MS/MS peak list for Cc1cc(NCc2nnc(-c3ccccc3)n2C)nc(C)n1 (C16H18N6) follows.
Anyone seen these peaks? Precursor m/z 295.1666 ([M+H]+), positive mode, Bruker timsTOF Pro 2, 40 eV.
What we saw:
Strong (over 30%)	136.088 [C7H10N3+] / 118.066
Medium (5 to 30%)	172.088 [C10H10N3+] / 160.088 [C9H10N3+]
Weak (up to 5%)	95.061 [C5H7N2+]
